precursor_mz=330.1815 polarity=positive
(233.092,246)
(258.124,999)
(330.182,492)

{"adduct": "[M+H]+", "formula": "C18H23N3O3", "precursor_ion": "C18H24N3O3+", "fragments": "258.124 C14H16N3O2+", "groups": "amide; methoxy; benzene ring; morpholine; imidazole", "smiles": "c1ccc(OC)cc1-c1nc(C(=O)N2CCOCC2(C)C)c(C)[nH]1", "name": "4-[2-(3-methoxyphenyl)-5-methyl-1H-imidazole-4-carbonyl]-3,3-dimethylmorpholine", "instrument": "Orbitrap ID-X", "collision_energy": "NCE 20%"}
